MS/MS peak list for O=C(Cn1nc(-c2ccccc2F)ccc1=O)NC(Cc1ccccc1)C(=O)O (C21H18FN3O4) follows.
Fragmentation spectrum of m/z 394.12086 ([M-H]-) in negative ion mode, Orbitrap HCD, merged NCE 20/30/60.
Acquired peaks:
> 30 %: [118.06525; 147.04389; 164.07028; 173.07062; 175.04247; 176.05021; 189.04548; 190.04938; 394.11841]
5–30 %: [41.99793; 175.08621; 250.10188]
